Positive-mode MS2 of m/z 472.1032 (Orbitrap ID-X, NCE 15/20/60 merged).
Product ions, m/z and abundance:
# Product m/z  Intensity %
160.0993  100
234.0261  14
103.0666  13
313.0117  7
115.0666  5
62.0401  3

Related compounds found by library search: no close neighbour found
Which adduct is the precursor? [M+H]+
Best-fit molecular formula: C17H19F2N7O3S2
Which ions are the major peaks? 313.0117 C12H10FN2O3S2+, 160.0993 C5H11FN5+
Functional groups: sulfone, urea, benzene ring, thiazole, aryl fluoride
Please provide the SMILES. Cc1nc(NC(=O)NCCc2nnn(CCF)n2)sc1-c1ccc(S(C)(=O)=O)c(F)c1
Record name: NVP-QAV-572
